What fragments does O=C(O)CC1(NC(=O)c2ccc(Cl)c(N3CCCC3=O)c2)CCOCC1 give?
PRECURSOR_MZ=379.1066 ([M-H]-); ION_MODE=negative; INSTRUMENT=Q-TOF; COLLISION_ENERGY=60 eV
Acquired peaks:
major (> 30 %): 111.0459 [C6H7O2-] 123.0330 178.0863 194.0375 [C10H9ClNO-] 93.0133 220.0361 131.0688 [C6H11O3-] 289.0737 [C15H14ClN2O2-]. moderate (5–30 %): 204.0228 300.0867 [C16H14NO5-]. minor (≤ 5 %): 116.9805 271.0150.
Collision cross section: 192.9
